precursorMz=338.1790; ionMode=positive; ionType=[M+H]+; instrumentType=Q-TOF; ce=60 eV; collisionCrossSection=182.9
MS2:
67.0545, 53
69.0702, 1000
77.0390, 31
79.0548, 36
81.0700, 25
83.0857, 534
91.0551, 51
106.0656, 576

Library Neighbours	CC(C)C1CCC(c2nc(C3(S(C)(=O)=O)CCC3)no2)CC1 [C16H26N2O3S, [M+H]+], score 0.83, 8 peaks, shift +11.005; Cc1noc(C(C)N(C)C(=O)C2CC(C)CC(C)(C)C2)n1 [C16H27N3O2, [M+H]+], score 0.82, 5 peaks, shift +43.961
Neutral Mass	337.1712
Formula	C18H27NO3S
Fragments	106.0656 C7H8N+, 91.0551 C7H7+, 83.0857 C6H11+, 79.0548 C6H7+, 77.0390 C6H5+, 69.0702 C5H9+, 67.0545 C5H7+
Smiles	CC1CC(C(=O)Nc2ccccc2CS(C)(=O)=O)CC(C)(C)C1
